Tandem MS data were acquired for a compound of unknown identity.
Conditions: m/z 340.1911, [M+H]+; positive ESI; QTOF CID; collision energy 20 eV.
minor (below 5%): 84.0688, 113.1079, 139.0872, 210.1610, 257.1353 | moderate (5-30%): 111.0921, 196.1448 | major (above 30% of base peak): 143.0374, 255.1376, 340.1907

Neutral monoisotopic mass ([M+H]+): 340.1911 - 1.0073 = 339.1838 Da
33 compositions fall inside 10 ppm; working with C16H26ClN5O (+3.6 ppm; RDBE 6).
Interpreting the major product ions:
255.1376 C12H20ClN4+, loss of C4H7NO
196.1448 C10H18N3O+, loss of C6H9ClN2
143.0374 C6H8ClN2+, loss of C10H19N3O
113.1079 C6H13N2+, loss of C10H14ClN3O
111.0921 C6H11N2+, loss of C10H16ClN3O
84.0688 C4H8N2+, loss of C12H19ClN3O
The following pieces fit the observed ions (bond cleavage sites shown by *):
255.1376 *C(C)N1CCN(Cc2c(Cl)c(C)nn2C)CC1
196.1448 *N1CCN(C(C)C(=O)NC2CC2)CC1
143.0374 *Cc1c(Cl)c(C)nn1C
113.1079 *C(C)N1CCN(*)CC1
Name: 2-{4-[(4-chloro-1,3-dimethyl-1H-pyrazol-5-yl)methyl]piperazin-1-yl}-N-cyclopropylpropanamide; Formula: C16H26ClN5O; SMILES: Cc1nn(C)c(CN2CCN(C(C)C(=O)NC3CC3)CC2)c1Cl
